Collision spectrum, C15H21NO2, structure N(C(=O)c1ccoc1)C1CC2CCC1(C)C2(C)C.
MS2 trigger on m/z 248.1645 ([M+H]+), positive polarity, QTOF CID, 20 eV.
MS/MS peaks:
DOMINANT, >30% at m/z 81.0702	112.0402	137.1335	248.1652.
INTERMEDIATE, 5-30% at m/z 95.0862.
MINOR, <5% at m/z 79.0547	95.0138.
Ion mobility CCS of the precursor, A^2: 158.8
